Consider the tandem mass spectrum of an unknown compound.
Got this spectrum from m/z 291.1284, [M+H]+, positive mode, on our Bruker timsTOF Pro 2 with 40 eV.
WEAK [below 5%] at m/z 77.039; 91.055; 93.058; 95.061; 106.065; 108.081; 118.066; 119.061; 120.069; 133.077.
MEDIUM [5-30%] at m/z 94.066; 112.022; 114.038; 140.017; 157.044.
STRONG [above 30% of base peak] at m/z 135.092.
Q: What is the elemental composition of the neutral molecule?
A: C14H18N4OS
Q: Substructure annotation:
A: amide, pyrazole, thiazole
Q: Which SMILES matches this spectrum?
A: C1(NC(=O)c2sc(C)nc2C)CCCc2c1cnn2C
